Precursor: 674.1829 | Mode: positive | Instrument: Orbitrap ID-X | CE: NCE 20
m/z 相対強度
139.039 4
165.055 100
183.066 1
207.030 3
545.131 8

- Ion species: [M+NH4]+
- what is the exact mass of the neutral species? 656.1490
- Neutral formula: C30H28N2O15
- What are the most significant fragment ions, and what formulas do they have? 545.131 C26H25O13+, 165.055 C9H9O3+, 139.039 C7H7O3+
- Report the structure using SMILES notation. C=C(Oc1cc(C(=O)OCC2OC(n3ccc(=O)[nH]c3=O)C(OC(C)=O)C2OC(=O)c2c(C)cc(O)cc2OC)ccc1O)C(=O)O
